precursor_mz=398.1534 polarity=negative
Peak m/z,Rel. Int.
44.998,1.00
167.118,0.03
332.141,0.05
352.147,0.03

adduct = [M+HCOO]-
formula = C17H21F2N3O3
fragments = 332.141 C17H19FN3O3-, 167.118 C9H15N2O-
smiles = O=C(NC1CC1)C1CCCN(C(=O)c2cccnc2OCC(F)F)C1
instrument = Orbitrap ID-X
collision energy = 20% (normalized)
